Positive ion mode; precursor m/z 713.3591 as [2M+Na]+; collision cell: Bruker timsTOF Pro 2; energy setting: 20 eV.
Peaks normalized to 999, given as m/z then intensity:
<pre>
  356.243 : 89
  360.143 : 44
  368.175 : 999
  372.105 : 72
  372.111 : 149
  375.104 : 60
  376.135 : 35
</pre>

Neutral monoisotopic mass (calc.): 345.1853
Neutral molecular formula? C19H24FN3O2
Exercise: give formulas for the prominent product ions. 368.175 C19H24FN3NaO2+
